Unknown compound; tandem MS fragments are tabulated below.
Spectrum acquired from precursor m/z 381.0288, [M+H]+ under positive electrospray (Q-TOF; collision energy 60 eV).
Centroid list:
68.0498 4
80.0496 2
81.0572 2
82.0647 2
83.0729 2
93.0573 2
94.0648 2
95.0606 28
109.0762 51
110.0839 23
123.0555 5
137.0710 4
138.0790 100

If [M+H]+ is correct, the neutral compound is 381.0288 - 1.0073 = 380.0215 Da.
For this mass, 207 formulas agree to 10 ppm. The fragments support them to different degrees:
C8H12Cl2F2N6O5 +0.2 ppm, 100%
C9H9F5N4O5S +0.4 ppm, 100%
C15H10F2N4O2S2 +0.5 ppm, 100%
C16H10ClFN2O6 +1.0 ppm, 100%
C14H12ClF3N2O3S +1.6 ppm, 100%
NOTE: C14H12ClF3N2O3S and C8H12Cl2F2N6O5 tie on coverage -> reporting C14H12ClF3N2O3S (+1.6 ppm, RDBE 8)
MS2 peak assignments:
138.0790 C7H10N2O+, loss of C7H3ClF3O2S
137.0710 C7H9N2O+, loss of C7H4ClF3O2S
123.0555 C6H7N2O+, loss of C8H6ClF3O2S
110.0839 C6H10N2+, loss of C8H3ClF3O3S
109.0762 C6H9N2+, loss of C8H4ClF3O3S
95.0606 C5H7N2+, loss of C9H6ClF3O3S
Substructure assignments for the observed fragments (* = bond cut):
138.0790 *Nc1c(C)ccn(C)c1=O
137.0710 *Nc1c(C)ccn(C)c1=O
The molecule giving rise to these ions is Clc1ccc(C(F)(F)F)cc1S(=O)(=O)Nc1c(C)ccn(C)c1=O (C14H12ClF3N2O3S).
